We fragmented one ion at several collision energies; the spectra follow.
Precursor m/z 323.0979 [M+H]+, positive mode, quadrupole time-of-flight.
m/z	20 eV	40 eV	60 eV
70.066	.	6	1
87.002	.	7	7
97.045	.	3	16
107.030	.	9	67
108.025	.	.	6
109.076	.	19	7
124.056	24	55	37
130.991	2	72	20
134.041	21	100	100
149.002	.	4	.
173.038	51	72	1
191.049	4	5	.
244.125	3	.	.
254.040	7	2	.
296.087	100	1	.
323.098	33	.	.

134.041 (C8H5FN+) becomes the base peak at high energy, while 296.087 (C13H15FN3O2S+) holds that role at low energy.
MolecularFormula: C14H15FN4O2S
Structure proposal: C(C)(C)n1cnc(S(=O)(=O)NC(C#N)c2ccccc2F)c1
Assigned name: N-[cyano(2-fluorophenyl)methyl]-1-(propan-2-yl)-1H-imidazole-4-sulfonamide
